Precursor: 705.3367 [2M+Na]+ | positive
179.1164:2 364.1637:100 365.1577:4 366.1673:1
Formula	C19H23N3O3
Precursor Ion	C38H46N6NaO6+
Name	N-({hexahydro-1H-pyrrolo[2,1-c][1,4]oxazin-3-yl}methyl)-2-(2-phenyl-1,3-oxazol-4-yl)acetamide
Smiles	O=C(Cc1coc(-c2ccccc2)n1)NCC1CN2CCCC2CO1
Instrument	Bruker timsTOF Pro 2
Collision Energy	20/40/60 eV combined
Ccs	268.3
